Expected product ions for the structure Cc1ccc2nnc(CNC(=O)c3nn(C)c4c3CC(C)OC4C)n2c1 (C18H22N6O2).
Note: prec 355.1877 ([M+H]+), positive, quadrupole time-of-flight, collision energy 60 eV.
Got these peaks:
INTENSE (30-100%)	92.050 146.072 149.072
MODERATE (5-30%)	80.049 91.055 107.061 134.072 193.098
Collision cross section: 191.4
